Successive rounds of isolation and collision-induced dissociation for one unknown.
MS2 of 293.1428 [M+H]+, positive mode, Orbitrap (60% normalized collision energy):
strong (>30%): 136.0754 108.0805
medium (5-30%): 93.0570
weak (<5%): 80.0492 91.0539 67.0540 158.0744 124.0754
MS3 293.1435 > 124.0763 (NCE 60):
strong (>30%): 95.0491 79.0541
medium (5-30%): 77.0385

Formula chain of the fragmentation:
C14H21N4OS+ -(C7H11N3S)-> C7H10NO+
Elemental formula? C14H20N4OS
Inferred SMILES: Cc1cc(C)c(CNc2nc(C(C)(C)C)ns2)c(=O)[nH]1
